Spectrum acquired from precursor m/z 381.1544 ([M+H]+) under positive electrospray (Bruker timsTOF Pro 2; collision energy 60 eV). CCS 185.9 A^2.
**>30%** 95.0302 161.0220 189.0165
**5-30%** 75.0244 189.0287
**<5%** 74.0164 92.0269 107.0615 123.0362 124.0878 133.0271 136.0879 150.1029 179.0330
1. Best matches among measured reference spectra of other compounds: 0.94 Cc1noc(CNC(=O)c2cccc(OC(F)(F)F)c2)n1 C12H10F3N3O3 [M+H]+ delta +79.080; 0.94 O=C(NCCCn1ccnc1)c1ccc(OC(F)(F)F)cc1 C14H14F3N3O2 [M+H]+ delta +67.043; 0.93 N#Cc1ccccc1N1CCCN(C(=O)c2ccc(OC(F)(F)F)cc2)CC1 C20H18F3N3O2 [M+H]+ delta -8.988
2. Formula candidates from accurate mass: C10H26F2N6O3S2 (-1.2 ppm), C14H25ClN4O6 (+2.3 ppm), C18H19F3N4O2 (+2.9 ppm); 112 CHNOPSFCl formulas within 10 ppm
3. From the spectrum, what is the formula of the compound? C18H19F3N4O2
4. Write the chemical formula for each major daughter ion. 189.0165 C8H4F3O2+; 161.0220 C7H4F3O+
5. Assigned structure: Cc1cc(C)nc(N2CCN(C(=O)c3ccc(OC(F)(F)F)cc3)CC2)n1
